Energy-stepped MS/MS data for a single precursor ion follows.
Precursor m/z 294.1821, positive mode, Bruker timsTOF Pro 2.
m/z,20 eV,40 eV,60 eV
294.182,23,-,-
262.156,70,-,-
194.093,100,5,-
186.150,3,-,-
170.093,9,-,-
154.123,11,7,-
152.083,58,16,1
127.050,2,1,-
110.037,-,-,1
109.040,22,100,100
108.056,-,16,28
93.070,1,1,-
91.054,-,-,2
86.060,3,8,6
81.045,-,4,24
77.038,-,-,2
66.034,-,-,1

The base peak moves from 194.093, C9H12N3O2+, at the lowest energy to 109.040, C5H5N2O+, at the highest.
- What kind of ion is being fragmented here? [M+H]+
- Composition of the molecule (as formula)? C15H23N3O3
- Putative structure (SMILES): COC1CCCC1C1COCCN1C(=O)c1c[nH]c(C)n1
